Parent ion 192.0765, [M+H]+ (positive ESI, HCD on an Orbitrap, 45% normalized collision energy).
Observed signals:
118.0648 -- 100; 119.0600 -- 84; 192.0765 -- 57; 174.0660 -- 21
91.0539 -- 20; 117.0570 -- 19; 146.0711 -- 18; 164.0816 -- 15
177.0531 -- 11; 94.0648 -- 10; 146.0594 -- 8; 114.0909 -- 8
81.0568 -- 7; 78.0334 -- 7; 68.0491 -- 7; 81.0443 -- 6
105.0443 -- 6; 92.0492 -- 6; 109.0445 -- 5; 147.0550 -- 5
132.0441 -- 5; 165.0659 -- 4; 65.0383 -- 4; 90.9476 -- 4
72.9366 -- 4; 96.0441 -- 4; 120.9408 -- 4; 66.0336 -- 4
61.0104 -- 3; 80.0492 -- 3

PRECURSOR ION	C9H10N3O2+
FRAGMENTS	177.0531 C8H7N3O2+; 174.0660 C9H8N3O+; 164.0816 C8H10N3O+; 146.0711 C8H8N3+; 81.0568 C5H7N+; 78.0334 C5H4N+; 68.0491 C4H6N+; 65.0383 C5H5+
FORMULA	C9H9N3O2
RDBE	7
SMILES	Cn1ccc(-c2cc(C(=O)O)[nH]n2)c1
